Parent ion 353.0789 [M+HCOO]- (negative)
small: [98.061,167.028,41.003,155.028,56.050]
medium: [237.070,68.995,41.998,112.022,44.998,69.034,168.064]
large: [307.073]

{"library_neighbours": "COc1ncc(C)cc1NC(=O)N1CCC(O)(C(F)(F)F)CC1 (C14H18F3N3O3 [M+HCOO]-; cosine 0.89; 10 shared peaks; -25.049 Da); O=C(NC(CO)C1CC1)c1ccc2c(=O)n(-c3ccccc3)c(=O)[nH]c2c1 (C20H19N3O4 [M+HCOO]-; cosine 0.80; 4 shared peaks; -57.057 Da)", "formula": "C12H15F3N2O2S", "diagnostic_ions": "41.998 = cyanate", "rdbe": "5", "groups": "alcohol, urea, piperidine, thiophene, trifluoromethyl", "smiles": "Cc1cscc1NC(=O)N1CCC(O)(C(F)(F)F)CC1", "instrument": "Orbitrap ID-X", "collision_energy": "merged NCE 15/20/60"}
